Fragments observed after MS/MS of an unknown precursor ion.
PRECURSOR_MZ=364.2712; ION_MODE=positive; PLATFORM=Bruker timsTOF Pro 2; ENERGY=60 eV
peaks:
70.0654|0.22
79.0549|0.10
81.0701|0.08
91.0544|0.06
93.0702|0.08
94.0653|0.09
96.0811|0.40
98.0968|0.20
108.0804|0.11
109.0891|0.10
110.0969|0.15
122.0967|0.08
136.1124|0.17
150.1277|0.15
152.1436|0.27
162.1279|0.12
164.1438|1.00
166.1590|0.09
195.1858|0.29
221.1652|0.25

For [M+H]+ the neutral molecule weighs 364.2712 - 1.0073 = 363.2639.
12 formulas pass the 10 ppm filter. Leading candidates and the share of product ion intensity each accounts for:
C19H33N5O2 +1.4 ppm, 100%
C17H32F3N5 +8.1 ppm, 89%
C14H31F2N9 -8.6 ppm, 96%
C24H33N3 -9.7 ppm, 94%
Chosen: C19H33N5O2. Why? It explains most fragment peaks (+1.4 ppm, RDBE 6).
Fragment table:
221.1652 C13H21N2O+, loss of C6H13N3O
195.1858 C12H23N2+, loss of C7H11N3O2
164.1438 C11H18N+, loss of C8H16N4O2
152.1436 C10H18N+, loss of C9H16N4O2
150.1277 C10H16N+, loss of C9H18N4O2
136.1124 C9H14N+, loss of C10H20N4O2
98.0968 C6H12N+, loss of C13H22N4O2
96.0811 C6H10N+, loss of C13H24N4O2
70.0654 C4H8N+, loss of C15H26N4O2
Rough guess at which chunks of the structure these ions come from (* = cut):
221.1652 *CN1CCC(C2CCCCCN2C(*)=O)CC1
195.1858 *CN1CCC(C2CCCCCN2*)CC1
It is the C19H33N5O2 compound drawn as CC(C)NC(=O)N1CCCCCC1C1CCN(Cc2nc(C)no2)CC1.
